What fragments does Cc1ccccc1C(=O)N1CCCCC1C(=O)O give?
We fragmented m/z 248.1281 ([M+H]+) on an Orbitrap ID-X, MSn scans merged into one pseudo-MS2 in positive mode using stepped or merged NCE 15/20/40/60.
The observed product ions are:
91.0541|100
119.0489|77
65.0384|61
109.0647|14
248.1278|9
63.0228|3
51.0229|3
107.0490|3
202.1224|2
